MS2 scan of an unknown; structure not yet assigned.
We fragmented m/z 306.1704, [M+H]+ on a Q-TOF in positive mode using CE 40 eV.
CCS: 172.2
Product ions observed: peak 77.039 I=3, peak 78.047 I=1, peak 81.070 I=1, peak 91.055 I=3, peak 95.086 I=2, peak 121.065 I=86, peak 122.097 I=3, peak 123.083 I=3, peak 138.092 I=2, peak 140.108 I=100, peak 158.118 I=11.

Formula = C17H23NO4
Name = 3-{1-[2-(4-methoxyphenyl)acetyl]piperidin-2-yl}propanoic acid
Smiles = COc1ccc(CC(=O)N2CCCCC2CCC(=O)O)cc1
